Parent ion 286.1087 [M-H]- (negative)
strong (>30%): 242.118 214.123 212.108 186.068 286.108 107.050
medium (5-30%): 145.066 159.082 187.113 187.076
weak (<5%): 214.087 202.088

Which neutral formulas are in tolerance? C7H19FN5O4P (+0.4 ppm), C16H17NO4 (+0.8 ppm), C7H16F3N7S (+6.9 ppm); 29 CHNOPSFCl formulas within 10 ppm
Assigned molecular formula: C16H17NO4
Notes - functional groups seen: carboxylic acid; amide; benzene ring; furan
Annotation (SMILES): C1CC1N(CC(=O)O)C(=O)c1oc2c(C)cccc2c1C
Instrument: Bruker timsTOF Pro 2
Which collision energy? 20 eV
CCS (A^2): 172.2
